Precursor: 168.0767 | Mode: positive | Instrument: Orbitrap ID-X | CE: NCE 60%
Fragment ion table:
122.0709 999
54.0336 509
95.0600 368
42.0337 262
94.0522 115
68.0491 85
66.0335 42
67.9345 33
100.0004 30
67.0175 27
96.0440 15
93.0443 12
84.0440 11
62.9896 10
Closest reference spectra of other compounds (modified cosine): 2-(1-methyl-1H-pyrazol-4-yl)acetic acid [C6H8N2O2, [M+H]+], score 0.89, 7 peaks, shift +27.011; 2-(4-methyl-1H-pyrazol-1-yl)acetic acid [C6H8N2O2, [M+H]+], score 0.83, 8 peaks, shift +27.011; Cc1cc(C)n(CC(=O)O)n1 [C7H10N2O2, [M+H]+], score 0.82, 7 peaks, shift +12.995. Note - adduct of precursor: [M+H]+. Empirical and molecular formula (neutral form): C7H9N3O2. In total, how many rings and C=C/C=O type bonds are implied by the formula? 5. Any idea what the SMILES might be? Cc1cc(NCC(=O)O)ncn1.
